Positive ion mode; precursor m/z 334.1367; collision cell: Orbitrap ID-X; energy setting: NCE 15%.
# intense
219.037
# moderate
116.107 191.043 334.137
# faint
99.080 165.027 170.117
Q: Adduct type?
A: [M+H]+
Q: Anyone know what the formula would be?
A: C14H18F3N3O3
Q: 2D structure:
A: CC(C(=O)NCC1CCOCC1)n1nc(C(F)(F)F)ccc1=O
